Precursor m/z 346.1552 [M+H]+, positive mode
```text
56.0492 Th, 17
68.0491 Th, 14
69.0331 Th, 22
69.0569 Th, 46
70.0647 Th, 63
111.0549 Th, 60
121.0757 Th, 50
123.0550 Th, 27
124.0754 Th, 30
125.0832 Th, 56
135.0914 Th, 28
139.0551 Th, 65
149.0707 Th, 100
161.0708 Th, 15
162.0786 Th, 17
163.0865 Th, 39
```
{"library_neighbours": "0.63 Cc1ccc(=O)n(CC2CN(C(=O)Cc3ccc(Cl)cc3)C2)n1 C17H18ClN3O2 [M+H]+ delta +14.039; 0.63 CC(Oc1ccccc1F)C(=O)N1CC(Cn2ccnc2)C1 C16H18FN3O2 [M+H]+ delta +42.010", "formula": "C18H20FN3O3", "smiles": "Cc1ccc(=O)n(CC2CN(C(=O)C(C)Oc3ccccc3F)C2)n1", "instrument": "Orbitrap ID-X", "collision_energy": "60% (normalized)"}
